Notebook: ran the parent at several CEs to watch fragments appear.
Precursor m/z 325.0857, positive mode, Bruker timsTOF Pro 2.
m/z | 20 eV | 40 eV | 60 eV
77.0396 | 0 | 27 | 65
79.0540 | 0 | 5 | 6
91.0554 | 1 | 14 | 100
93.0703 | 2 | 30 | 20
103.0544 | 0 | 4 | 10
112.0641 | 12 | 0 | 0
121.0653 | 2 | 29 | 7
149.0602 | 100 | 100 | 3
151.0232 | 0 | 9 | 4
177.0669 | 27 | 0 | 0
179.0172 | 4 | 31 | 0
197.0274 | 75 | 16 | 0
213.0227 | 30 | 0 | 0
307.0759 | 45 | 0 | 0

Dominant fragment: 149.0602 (C9H9O2+) at low energy, 91.0554 (C7H7+) at high energy.
Ionization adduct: [M+H]+
Which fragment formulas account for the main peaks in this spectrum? 307.0759 C14H15N2O4S+, 213.0227 C9H9O4S+, 197.0274 C9H9O3S+, 179.0172 C9H7O2S+, 149.0602 C9H9O2+, 121.0653 C8H9O+, 112.0641 C5H8N2O+, 93.0703 C7H9+
Deduce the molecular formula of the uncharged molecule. C14H16N2O5S
Best-matching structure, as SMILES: CCc1oncc1NS(=O)(=O)c1cc(C)c(C)c(C(=O)O)c1
